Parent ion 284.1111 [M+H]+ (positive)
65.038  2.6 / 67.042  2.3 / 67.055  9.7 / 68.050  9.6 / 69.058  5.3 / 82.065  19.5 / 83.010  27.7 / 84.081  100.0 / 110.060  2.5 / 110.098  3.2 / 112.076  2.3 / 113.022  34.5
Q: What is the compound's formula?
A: C11H16F3NO4
Q: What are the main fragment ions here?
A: 113.022 C3H4F3O+; 110.098 C7H12N+; 84.081 C5H10N+; 83.010 C2H2F3+; 82.065 C5H8N+; 69.058 C4H7N+; 68.050 C4H6N+; 67.055 C5H7+
Q: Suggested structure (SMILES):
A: CC1(C(=O)O)CCN(C(=O)CCOCC(F)(F)F)C1
Q: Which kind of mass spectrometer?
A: Bruker timsTOF Pro 2
Q: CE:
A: 60 eV
Q: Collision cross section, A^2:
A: 157.5
